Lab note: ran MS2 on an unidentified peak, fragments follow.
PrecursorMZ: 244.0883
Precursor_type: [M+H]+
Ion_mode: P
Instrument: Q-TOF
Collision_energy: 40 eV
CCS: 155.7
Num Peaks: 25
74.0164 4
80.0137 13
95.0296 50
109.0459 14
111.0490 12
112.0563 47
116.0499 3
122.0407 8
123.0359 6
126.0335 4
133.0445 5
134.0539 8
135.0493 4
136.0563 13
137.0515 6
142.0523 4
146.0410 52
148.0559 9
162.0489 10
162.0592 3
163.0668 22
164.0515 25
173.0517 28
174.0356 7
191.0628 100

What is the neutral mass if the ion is [M+H]+? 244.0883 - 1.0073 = 243.0810 Da.
Formula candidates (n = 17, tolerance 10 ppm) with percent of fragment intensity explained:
C5H12ClF2N7 -0.2 ppm, 72%
C13H10FN3O +1.0 ppm, 100%
C11H15FNO2P -5.8 ppm, 79%
C6H7F2N9 +7.3 ppm, 95%
C8H13N5O2S +8.3 ppm, 72%
The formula C13H10FN3O best accounts for the observed fragments, at +1.0 ppm and RDBE 10.
Given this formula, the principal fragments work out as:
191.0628 C10H8FN2O+, loss of C3H3N
174.0356 C10H5FNO+, loss of C3H6N2
173.0517 C10H6FN2+, loss of C3H5NO
163.0668 C9H8FN2+, loss of C4H3NO
162.0592 C9H7FN2+, loss of C4H4NO
142.0523 C9H6N2+, loss of C4H5FNO
109.0459 C7H6F+, loss of C6H5N3O; fluorobenzyl
95.0296 C6H4F+, loss of C7H7N3O
80.0137 C4H2NO+, loss of C9H9FN2
The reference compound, N#CCCn1nc(-c2ccc(F)cc2)ccc1=O, has the formula C13H10FN3O.
